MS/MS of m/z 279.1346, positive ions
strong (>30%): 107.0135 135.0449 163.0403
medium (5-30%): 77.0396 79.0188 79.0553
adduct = [M+H]+
neutral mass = 278.1267
candidate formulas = C7H15F5N6 (-1.8 ppm), C14H18N2O4 (+2.4 ppm), C8H19N6O3P (+6.1 ppm), C14H21ClF2O (+8.7 ppm); 20 CHNOPSFCl formulas within 10 ppm
formula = C14H18N2O4
diagnostic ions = 77.0396 = phenyl
rdbe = 7
smiles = NCC1CN(C(=O)c2ccc3c(c2)OCCO3)CCO1
name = 1-[4-(2,3-dihydro-1,4-benzodioxine-6-carbonyl)morpholin-2-yl]methanamine
instrument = Bruker timsTOF Pro 2
collision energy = 60 eV
ccs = 165.8
